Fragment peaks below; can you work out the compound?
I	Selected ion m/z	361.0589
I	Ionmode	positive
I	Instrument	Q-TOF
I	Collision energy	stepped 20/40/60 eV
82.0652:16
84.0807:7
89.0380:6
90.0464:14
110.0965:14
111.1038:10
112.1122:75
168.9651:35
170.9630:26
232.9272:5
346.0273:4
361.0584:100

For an [M+H]+ ion, the uncharged species has mass 361.0589 - 1.0073 = 360.0516 Da.
Elemental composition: C14H21BrN2O2S, +2.5 ppm, RDBE 5.
Diagnostic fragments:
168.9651 C7H6Br+, loss of C7H16N2O2S
112.1122 C7H14N+, loss of C7H8BrNO2S
111.1038 C7H13N+, loss of C7H9BrNO2S
110.0965 C7H12N+, loss of C7H10BrNO2S
90.0464 C7H6+, loss of C7H16BrN2O2S
84.0807 C5H10N+, loss of C9H12BrNO2S; tetrahydropyridinium (piperidine type)
82.0652 C5H8N+, loss of C9H14BrNO2S
Formula C14H21BrN2O2S - structure Cc1c(Br)cccc1S(=O)(=O)NCCC1CCCNC1.
